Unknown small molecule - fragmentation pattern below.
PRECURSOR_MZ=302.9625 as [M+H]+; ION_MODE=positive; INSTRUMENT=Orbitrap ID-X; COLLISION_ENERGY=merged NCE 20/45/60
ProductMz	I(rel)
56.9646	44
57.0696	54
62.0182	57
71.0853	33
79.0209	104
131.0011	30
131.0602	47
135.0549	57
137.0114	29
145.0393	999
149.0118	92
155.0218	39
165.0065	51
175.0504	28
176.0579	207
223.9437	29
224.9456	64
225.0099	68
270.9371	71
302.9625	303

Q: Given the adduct [M+H]+, what is the neutral mass? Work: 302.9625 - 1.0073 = 301.9552 Da.
Elemental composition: C9H7IN2O2, 0.0 ppm, RDBE 7.
How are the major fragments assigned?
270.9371 C8H4IN2O+, loss of methanol (CH4O)
176.0579 C9H8N2O2+, loss of an iodine radical (I)
145.0393 C8H5N2O+, loss of CH3IO
135.0549 C7H7N2O+, loss of C2HIO
131.0602 C8H7N2+, loss of CHIO2
Record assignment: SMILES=COC(=O)c1cccc2n[nH]c(I)c12; formula=C9H7IN2O2
